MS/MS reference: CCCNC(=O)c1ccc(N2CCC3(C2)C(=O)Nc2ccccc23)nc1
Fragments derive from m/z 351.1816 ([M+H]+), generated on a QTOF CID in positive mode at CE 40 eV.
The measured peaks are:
intense [> 30 %]: 160.076 [C10H10NO+] 172.076 [C11H10NO+] 192.114 [C10H14N3O+] 292.109 [C17H14N3O2+]. moderate [5–30 %]: 132.045 [C8H6NO+] 132.081 [C9H10N+] 133.040 [C7H5N2O+] 142.065 [C10H8N+] 144.081 [C10H10N+] 154.066 [C11H8N+] 206.129 [C11H16N3O+] 351.182 [C20H23N4O2+].
Ion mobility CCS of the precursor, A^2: 194.4
